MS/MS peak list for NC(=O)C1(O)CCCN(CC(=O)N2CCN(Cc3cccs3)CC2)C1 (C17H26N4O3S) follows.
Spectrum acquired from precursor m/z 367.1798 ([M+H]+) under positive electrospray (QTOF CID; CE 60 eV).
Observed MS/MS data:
- large, > 30 %: 112.077 / 139.088 / 97.012 / 82.066 / 157.098
- medium, 5–30 %: 110.061 / 100.076 / 84.082 / 96.081
- small, ≤ 5 %: 94.066 / 122.061 / 128.071
Ion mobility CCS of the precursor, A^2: 195.1
